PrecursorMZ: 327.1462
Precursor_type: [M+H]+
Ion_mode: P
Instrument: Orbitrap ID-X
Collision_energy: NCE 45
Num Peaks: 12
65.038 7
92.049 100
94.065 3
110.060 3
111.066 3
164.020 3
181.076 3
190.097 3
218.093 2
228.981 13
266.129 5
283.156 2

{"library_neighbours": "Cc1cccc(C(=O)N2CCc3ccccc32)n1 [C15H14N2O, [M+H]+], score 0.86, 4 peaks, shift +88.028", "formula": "C17H18N4O3", "rdbe": "11", "smiles": "O=C(NCc1ccnc(N2CCCC2=O)c1)OCc1cccnc1"}
